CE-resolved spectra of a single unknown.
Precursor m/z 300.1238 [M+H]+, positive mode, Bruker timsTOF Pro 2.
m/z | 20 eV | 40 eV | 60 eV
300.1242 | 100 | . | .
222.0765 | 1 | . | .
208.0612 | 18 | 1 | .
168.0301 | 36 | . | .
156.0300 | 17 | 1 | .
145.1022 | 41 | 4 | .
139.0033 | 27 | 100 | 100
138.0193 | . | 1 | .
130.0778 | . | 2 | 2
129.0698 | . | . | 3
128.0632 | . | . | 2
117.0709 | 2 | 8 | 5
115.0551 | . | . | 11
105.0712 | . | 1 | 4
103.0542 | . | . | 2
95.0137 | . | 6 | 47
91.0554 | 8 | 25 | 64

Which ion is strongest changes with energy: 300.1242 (C17H18NO4+) at the low end, 139.0033 (C6H3O4+) at the high end.
Question: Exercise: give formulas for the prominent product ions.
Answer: 208.0612 C10H10NO4+, 168.0301 C7H6NO4+, 156.0300 C6H6NO4+, 145.1022 C11H13+, 139.0033 C6H3O4+, 115.0551 C9H7+, 95.0137 C5H3O2+, 91.0554 C7H7+
Question: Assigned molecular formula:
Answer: C17H17NO4
Question: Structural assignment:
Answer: O=C(O)c1ccc(C(=O)N2CCCC2Cc2ccccc2)o1
